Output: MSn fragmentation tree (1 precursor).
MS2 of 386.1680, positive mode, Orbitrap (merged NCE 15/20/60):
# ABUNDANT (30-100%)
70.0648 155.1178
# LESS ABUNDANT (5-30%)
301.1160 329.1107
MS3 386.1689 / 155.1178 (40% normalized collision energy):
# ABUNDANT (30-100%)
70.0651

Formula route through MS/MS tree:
C18H23F3N3O3+, minus C10H8F3NO2 gives C8H15N2O+
Q: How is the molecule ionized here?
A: [M+H]+
Q: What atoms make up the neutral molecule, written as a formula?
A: C18H22F3N3O3
Q: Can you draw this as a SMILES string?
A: O=C(NC1CC1)C1CCCN1C(=O)NCCc1ccc(OC(F)(F)F)cc1
